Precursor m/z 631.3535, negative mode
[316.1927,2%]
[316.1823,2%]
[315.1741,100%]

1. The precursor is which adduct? [2M-H]-
2. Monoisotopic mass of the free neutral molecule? 316.1812
3. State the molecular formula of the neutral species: C16H21FN6
4. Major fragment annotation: 315.1741 C16H20FN6-
5. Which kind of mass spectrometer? Bruker timsTOF Pro 2
6. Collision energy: 20 eV
7. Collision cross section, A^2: 256.9
